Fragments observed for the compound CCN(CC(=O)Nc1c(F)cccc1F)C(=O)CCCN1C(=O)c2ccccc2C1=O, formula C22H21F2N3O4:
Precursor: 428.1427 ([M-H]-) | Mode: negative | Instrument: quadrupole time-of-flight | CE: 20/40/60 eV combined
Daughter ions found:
mz <- c(128.0315, 146.0246, 156.1030, 193.0761, 213.0834, 213.0887, 240.0919, 379.0987, 408.1388, 428.1422)
intensity <- c(6, 48, 5, 42, 28, 9, 3, 3, 34, 100)
annotation <- c("C6H4F2N-", "C8H4NO2-", "C8H14NO2-", NA, NA, NA, NA, "C20H14FN3O4-", "C22H19FN3O4-", "C22H20F2N3O4-")
